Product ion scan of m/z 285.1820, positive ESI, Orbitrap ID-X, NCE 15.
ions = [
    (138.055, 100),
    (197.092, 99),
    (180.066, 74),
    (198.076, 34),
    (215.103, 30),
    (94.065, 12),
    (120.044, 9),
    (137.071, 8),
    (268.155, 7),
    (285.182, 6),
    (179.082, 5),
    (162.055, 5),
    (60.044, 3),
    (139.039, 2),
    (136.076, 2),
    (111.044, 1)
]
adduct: [M+H]+
formula: C14H24N2O4
precursor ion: C14H25N2O4+
class: Carboxylic acids and derivatives / Amino acids, peptides, and analogues
smiles: CCC(CC)OC1C=C(C(=O)O)CC(N)C1NC(C)=O
name: Oseltamivir acid
